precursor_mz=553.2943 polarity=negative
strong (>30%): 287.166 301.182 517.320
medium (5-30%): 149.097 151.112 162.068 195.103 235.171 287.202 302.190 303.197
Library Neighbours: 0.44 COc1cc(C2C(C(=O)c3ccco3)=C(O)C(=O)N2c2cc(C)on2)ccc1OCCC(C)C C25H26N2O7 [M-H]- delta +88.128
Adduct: [M+Cl]-
Neutral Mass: 518.3244
Candidate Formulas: C30H46O7 (+1.1 ppm), C24H47FN6OS2 (+2.4 ppm), C24H42N10OS (-2.9 ppm), C20H45ClF2N8O3 (-4.3 ppm), C21H45F3N6O3S (+4.4 ppm); 64 CHNOPSFCl formulas within 5 ppm
Formula: C30H46O7
Fragments: 517.320 C30H45O7-, 303.197 C19H27O3-, 301.182 C19H25O3-, 287.166 C18H23O3-, 151.112 C10H15O-
Class: Lipids and lipid-like molecules / Prenol lipids
Np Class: Terpenoids / Triterpenoids
Smiles: C1CC2(C)C3=C(C(O)CC2C(C)(C)C1O)C1(C)C(O)CC(C(C)CC(=O)CC(C)C(=O)O)C1(C)CC3=O
Name: Ganoderic Acid C2
Instrument: Orbitrap ID-X
Collision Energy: merged NCE 20/30/60
